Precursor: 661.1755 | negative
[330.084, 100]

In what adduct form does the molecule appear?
[2M-H]-
Deduce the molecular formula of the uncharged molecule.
C14H21NO4S2
Fragment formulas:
330.084 C14H20NO4S2-
Instrument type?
Bruker timsTOF Pro 2
Energy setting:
20 eV
Collision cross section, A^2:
245.5
